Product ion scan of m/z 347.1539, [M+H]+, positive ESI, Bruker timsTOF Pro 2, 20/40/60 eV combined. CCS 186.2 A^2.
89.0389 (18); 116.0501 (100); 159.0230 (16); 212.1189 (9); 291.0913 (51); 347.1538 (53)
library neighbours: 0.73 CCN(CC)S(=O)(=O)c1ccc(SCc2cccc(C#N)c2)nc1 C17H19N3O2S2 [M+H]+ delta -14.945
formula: C17H22N4O2S
groups: nitrile; sulfonamide; benzene ring; pyrazole
smiles: Cc1nn(Cc2cccc(C#N)c2)c(C)c1S(=O)(=O)NC(C)(C)C
name: N-tert-butyl-1-[(3-cyanophenyl)methyl]-3,5-dimethyl-1H-pyrazole-4-sulfonamide
